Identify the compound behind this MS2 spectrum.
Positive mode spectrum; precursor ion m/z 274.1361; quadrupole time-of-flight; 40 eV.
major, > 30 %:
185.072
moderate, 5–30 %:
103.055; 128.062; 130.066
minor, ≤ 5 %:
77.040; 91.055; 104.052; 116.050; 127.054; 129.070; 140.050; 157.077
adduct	[M+H]+
formula	C15H16FN3O
smiles	O=C(c1[nH]nc(-c2ccccc2)c1C)N1CC(CF)C1
